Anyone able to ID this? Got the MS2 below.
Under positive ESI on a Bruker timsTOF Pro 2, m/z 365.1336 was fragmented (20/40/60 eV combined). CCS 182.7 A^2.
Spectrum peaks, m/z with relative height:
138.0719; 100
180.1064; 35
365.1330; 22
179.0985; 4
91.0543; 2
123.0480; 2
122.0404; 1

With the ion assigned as [M+H]+, the free molecule has mass 365.1336 - 1.0073 = 364.1263.
With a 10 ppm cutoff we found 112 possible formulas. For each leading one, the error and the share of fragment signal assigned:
C19H25O3PS +0.3 ppm, 100%
C18H19ClF2N4 -0.8 ppm, 100%
C18H21FN2O3S +1.7 ppm, 100%
Coverage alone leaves C18H21FN2O3S and C19H25O3PS tied. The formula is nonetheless C18H21FN2O3S (+1.7 ppm, RDBE 9).
Interpreting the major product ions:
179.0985 C10H12FN2+, loss of C8H10O3S
138.0719 C8H9FN+, loss of C10H13NO3S
Likely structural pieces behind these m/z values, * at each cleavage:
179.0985 *N1CCN(c2ccc(F)cc2)CC1
Formula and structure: C18H21FN2O3S; COc1ccc(C)cc1S(=O)(=O)N1CCN(c2ccc(F)cc2)CC1
